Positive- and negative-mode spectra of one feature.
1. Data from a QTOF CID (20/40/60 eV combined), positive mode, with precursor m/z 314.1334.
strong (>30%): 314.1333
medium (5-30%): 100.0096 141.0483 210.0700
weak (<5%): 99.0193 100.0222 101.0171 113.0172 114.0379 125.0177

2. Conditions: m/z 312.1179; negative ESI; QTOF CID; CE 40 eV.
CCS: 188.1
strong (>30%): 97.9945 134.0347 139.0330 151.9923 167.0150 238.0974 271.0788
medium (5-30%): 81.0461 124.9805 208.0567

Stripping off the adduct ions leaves 313.1261 from 314.1334 as [M+H]+, 313.1252 from 312.1179 as [M-H]-.
FORMULA: C17H19N3OS
FRAGMENTS: from the [M+H]+ precursor, 210.0700 C9H12N3OS+, 141.0483 C6H9N2S+, 125.0177 C5H5N2S+, 113.0172 C4H5N2S+, 100.0096 C3H4N2S+
SMILES: O=C(NC1CC(c2ccccc2)C1)c1cnc(NC2CC2)s1
